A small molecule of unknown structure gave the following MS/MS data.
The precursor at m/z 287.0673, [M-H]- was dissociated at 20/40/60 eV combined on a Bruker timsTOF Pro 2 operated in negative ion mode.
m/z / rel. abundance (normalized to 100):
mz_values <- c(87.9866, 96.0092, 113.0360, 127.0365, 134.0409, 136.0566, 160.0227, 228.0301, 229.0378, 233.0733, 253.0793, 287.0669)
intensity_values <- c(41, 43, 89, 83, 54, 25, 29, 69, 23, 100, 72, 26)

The [M-H]- assignment implies a neutral mass of 287.0673 + 1.0073 = 288.0746 Da.
We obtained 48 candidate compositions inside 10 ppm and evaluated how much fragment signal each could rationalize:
C12H14F2N2O2S +0.6 ppm, 100%
C9H15F3N2O3S -3.4 ppm, 87%
C7H17FN4O3S2 +6.8 ppm, 93%
C12H14F2N2O2S accounts for the largest share of fragment intensity and is selected (+0.6 ppm, RDBE 6).
Annotated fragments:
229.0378 C10H9F2NOS-, loss of C2H4NO
228.0301 C10H8F2NOS-, loss of C2H5NO
136.0566 C8H7FN-, loss of C4H6FNO2S
134.0409 C8H5FN-, loss of C4H8FNO2S
127.0365 C7H5F2-, loss of C5H8N2O2S
87.9866 C2H2NOS-, loss of C10H11F2NO
Correct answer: NC(=O)CSCC(=O)NCCc1cccc(F)c1F with formula C12H14F2N2O2S
